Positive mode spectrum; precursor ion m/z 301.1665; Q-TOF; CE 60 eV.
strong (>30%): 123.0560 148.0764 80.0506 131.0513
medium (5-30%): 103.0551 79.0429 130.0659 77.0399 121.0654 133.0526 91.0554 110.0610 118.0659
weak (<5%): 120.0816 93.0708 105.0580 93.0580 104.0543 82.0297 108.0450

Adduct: [M+H]+
Candidate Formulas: C16H20N4O2 (+2.0 ppm), C13H24ClF3N2 (+4.0 ppm), C8H25ClN8S (-6.4 ppm), C12H26ClFN2O3 (-7.9 ppm); 25 CHNOPSFCl formulas within 10 ppm
Formula: C16H20N4O2
Groups: amide, pyridine, pyrazole
Smiles: Cc1nn(C)cc1C(=O)N(C)C1CCOC1c1cccnc1
